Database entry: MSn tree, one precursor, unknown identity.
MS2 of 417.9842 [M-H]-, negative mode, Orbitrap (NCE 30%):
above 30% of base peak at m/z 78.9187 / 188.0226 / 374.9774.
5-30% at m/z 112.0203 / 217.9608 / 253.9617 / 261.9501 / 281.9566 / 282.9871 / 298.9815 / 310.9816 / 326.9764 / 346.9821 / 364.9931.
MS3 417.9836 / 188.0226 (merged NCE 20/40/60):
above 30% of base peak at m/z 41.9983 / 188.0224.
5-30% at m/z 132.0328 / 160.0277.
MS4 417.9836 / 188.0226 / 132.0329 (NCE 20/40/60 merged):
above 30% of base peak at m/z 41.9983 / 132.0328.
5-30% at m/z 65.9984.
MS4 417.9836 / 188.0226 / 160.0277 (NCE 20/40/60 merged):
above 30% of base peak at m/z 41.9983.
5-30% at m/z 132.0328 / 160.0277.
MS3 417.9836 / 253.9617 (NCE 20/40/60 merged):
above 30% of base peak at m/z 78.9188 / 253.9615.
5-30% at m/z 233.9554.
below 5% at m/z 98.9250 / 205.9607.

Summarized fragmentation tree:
C17H10BrFN3O4-, minus C8H6BrFNO gives C9H4N2O3-, minus C2O2 gives C7H4N2O-
C17H10BrFN3O4-, minus C8H6BrFNO gives C9H4N2O3-, minus CO gives C8H4N2O2-
C17H10BrFN3O4-, minus C7H4N2O3 gives C10H6BrFNO-
What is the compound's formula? C17H11BrFN3O4
What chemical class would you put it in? Halobenzenes
Deduced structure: C12(CC(=O)NC1=O)C(=O)N(Cc1ccc(Br)cc1F)C(=O)c1cccn12
Compound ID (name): Ranirestat
